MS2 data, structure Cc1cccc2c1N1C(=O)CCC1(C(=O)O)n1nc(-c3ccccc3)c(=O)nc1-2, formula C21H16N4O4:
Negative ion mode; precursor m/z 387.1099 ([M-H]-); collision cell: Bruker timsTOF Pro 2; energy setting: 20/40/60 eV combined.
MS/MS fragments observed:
strong (>30%): [343.121; 290.094; 262.099; 212.083; 131.062]
medium (5-30%): [325.110; 273.104; 240.078; 199.051; 187.051]
Ion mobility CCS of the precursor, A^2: 191.9
